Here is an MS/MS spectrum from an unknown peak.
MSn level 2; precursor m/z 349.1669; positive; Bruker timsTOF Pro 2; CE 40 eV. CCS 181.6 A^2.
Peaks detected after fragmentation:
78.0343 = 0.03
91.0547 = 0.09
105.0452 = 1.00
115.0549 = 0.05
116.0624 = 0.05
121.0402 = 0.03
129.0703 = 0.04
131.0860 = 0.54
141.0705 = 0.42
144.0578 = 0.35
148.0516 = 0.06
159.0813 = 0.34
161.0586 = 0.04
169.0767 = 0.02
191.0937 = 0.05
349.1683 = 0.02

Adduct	[M+H]+
Formula	C20H20N4O2
Smiles	Cc1cccc(C2CC2C(=O)N(C)Cc2nc(-c3cccnc3)no2)c1
